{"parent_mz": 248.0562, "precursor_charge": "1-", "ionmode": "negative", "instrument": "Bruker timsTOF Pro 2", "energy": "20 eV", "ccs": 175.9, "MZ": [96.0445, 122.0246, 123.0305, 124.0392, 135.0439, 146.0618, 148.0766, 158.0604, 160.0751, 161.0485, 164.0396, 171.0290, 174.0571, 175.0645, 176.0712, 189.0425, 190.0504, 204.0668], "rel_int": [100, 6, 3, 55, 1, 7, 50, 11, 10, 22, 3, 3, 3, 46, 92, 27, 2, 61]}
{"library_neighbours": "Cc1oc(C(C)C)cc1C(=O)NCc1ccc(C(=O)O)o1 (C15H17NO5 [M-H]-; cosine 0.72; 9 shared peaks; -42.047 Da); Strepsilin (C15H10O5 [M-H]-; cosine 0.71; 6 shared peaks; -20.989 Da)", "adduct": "[M-H]-", "neutral_mass": "249.0637", "candidate_formulas": "C12H11NO5 (-1.0 ppm), C5H14ClF2N5S (+3.3 ppm), C7H14F3NO3S (-4.7 ppm); 18 CHNOPSFCl formulas within 10 ppm", "formula": "C12H11NO5", "smiles": "Cc1occc1C(=O)NCc1ccc(C(=O)O)o1"}
